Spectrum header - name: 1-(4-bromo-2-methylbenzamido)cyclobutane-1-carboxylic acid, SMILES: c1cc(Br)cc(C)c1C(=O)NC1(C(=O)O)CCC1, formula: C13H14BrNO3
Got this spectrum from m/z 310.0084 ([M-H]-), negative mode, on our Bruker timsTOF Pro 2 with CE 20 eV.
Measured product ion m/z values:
mz,intensity,formula
310.008,100,C13H13BrNO3-
237.987,42,C10H9BrNO-
266.018,28,C12H13BrNO-
281.976,18,C11H9BrNO3-
168.965,10,C7H6Br-
78.918,9,Br-
186.093,7,C12H12NO-
CCS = 235.4
